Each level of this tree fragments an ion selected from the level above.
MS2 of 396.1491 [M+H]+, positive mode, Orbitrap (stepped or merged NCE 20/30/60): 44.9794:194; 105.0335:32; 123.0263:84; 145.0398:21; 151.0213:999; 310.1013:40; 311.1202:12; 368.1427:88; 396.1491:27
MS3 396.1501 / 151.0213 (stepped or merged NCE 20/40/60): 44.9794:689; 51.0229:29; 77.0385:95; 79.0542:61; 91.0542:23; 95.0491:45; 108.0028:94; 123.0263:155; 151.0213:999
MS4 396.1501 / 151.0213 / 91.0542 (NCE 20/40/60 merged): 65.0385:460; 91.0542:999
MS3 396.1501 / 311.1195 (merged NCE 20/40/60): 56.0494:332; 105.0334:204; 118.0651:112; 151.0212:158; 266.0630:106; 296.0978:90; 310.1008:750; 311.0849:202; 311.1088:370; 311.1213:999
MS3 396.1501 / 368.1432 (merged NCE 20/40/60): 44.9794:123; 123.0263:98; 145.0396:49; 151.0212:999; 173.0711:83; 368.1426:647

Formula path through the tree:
C20H22N5O2S+, minus C12H15N5O gives C8H7OS+, minus COS gives C7H7+
C20H22N5O2S+, minus N2 gives C20H22N3O2S+
Q: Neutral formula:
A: C20H21N5O2S
Q: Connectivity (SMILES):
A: CSc1ccccc1C(=O)N1CCN(c2ccc3nnn(C)c(=O)c3c2)CC1
